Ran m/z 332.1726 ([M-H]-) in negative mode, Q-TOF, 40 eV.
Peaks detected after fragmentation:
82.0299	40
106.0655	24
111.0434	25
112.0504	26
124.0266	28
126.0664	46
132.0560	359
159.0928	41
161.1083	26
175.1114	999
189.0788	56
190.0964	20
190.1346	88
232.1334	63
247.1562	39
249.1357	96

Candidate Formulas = C16H23N5O3 (-0.6 ppm), C10H25F2N5O5 (-7.5 ppm), C16H23F4N3 (-8.8 ppm); 21 CHNOPSFCl formulas within 10 ppm
Formula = C16H23N5O3
Precursor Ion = C16H22N5O3-
Fragments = 249.1357 C12H17N4O2-, 190.1346 C11H16N3-, 189.0788 C9H9N4O-, 132.0560 C7H6N3-, 126.0664 C5H8N3O-
Smiles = Cc1nocc1C(=O)NC1CCCCC1Cc1nn(C)c(=O)n1C
